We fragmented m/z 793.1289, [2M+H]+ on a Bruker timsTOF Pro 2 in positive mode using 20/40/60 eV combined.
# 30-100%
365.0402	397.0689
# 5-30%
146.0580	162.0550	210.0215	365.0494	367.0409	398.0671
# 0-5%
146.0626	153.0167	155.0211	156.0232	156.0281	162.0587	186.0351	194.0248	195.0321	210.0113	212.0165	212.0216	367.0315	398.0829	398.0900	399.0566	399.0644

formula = C17H14F2N2O5S
smiles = O=C(OC)c1cc(NS(=O)(=O)c2ccc3c(c2)CCC(=O)N3)c(F)cc1F
